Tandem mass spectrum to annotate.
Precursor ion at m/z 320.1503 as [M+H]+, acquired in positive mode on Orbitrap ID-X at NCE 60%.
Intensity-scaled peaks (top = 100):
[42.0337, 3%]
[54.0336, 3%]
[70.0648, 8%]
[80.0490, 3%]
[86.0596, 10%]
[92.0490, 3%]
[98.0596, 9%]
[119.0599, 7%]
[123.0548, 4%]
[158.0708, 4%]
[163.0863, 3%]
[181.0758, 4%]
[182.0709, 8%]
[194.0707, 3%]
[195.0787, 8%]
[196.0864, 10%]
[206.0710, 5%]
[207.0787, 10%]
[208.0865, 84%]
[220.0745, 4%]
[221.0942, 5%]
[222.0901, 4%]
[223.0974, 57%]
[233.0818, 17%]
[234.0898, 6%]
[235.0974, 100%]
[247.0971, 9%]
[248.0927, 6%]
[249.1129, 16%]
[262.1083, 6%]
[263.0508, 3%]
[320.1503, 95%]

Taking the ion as [M+H]+, the neutral mass is 320.1503 - 1.0073 = 319.1430 Da.
Entry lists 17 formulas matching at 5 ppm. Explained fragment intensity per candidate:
C10H18F5N5O -0.4 ppm, 89%
C18H17N5O -0.9 ppm, 99%
C10H21N7O3S +1.1 ppm, 98%
C8H23FN5O5P +2.9 ppm, 81%
Scoring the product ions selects C18H17N5O (mass error -0.9 ppm, RDBE 13).
So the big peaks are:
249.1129 C15H13N4+, loss of C3H5NO
247.0971 C15H11N4+, loss of C3H7NO
235.0974 C14H11N4+, loss of C4H7NO
233.0818 C14H9N4+, loss of morpholine (C4H9NO)
223.0974 C13H11N4+, loss of C5H7NO
208.0865 C13H10N3+, loss of C5H8N2O
207.0787 C13H9N3+, loss of C5H9N2O
98.0596 C5H8NO+, loss of C13H10N4
86.0596 C4H8NO+, loss of C14H10N4
Fragment-to-structure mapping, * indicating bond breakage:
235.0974 *C=Nc1cc(C)c(C#N)c2nc3ccccc3n12
233.0818 *C=Nc1cc(C)c(C#N)c2nc3ccccc3n12
208.0865 *c1cc(C)c(C#N)c2nc3ccccc3n12
207.0787 *c1cc(C)c(C#N)c2nc3ccccc3n12
Everything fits Cc1cc(N=CN2CCOCC2)n2c(nc3ccccc32)c1C#N, a C18H17N5O molecule.
